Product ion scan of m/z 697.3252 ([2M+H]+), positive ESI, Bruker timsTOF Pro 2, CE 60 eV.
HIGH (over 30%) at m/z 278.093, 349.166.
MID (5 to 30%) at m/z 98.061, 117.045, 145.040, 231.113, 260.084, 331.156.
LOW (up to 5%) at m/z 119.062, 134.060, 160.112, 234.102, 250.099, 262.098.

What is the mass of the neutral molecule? 348.1586
Give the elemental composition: C20H20N4O2
Peak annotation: 349.166 C20H21N4O2+, 331.156 C20H19N4O+, 278.093 C16H12N3O2+, 260.084 C16H10N3O+, 231.113 C13H15N2O2+, 145.040 C8H5N2O+, 117.045 C7H5N2+, 98.061 C5H8NO+
Rings/DBs: 13
Compound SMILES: Cc1nc(C(=O)Nc2cccc(C(=O)N3CCCC3)c2C)ccc1C#N
Name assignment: 5-cyano-6-methyl-N-[2-methyl-3-(pyrrolidine-1-carbonyl)phenyl]pyridine-2-carboxamide
